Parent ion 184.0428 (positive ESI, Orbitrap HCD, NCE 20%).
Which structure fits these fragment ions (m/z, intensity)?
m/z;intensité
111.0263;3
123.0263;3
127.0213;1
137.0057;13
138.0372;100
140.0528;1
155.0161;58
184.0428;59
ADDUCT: [M+H]+
CANDIDATE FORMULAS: C8H9NO2S (+0.7 ppm), C6H3F2N5 (-0.7 ppm)
FORMULA: C8H9NO2S
FRAGMENTS: 155.0161 C7H7O2S+; 138.0372 C7H8NS+; 137.0057 C7H5OS+; 123.0263 C7H7S+; 111.0263 C6H7S+
SMILES: O=C(O)C1NCCc2sccc21
